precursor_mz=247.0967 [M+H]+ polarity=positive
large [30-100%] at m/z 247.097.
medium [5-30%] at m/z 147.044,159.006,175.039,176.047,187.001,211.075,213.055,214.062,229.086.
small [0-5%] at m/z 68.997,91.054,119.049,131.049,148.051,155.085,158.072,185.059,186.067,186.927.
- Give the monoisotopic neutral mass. 246.0892
- Anyone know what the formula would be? C14H14O4
- Which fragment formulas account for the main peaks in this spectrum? 229.086 C14H13O3+; 214.062 C13H10O3+; 213.055 C13H9O3+; 176.047 C10H8O3+; 175.039 C10H7O3+
- Peaks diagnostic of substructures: 91.054 = benzyl/tropylium
- What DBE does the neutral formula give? 8
- What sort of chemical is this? Coumarins and derivatives / Pyranocoumarins
- Structure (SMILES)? c12cc3oc(=O)ccc3cc1CC(O)C(C)(C)O2
- Name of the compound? Decursinol, (-)-
- The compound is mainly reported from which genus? Angelica
- Instrument: Orbitrap ID-X
- Which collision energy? merged NCE 20/45/60
